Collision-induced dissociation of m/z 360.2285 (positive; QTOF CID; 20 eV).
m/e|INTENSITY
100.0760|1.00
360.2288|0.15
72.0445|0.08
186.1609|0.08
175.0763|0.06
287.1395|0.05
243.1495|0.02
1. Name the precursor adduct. [M+H]+
2. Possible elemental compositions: C12H31ClFN7O2 (+0.1 ppm), C11H31FN7O3P (+0.6 ppm), C20H29N3O3 (+0.9 ppm), C13H29N9OS (-1.0 ppm), C10H27F2N9O3 (+2.0 ppm); 28 CHNOPSFCl formulas within 10 ppm
3. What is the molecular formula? C20H29N3O3
4. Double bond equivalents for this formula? 8
5. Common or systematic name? rac-N,N-diethyl-4-[(1R,2R)-2-(3-methoxyphenyl)cyclopropanecarbonyl]piperazine-1-carboxamide
6. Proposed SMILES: CCN(CC)C(=O)N1CCN(C(=O)C2CC2c2cccc(OC)c2)CC1
